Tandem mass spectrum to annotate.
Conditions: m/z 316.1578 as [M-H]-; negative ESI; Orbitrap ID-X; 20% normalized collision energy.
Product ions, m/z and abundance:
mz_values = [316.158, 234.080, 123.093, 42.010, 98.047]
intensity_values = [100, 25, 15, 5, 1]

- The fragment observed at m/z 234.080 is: C10H9FN5O-
- Candidate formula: C16H20FN5O
- RDBE: 9
- Proposed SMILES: O=C(Cc1ccc(F)cc1)NCc1nnnn1C1CCCCC1
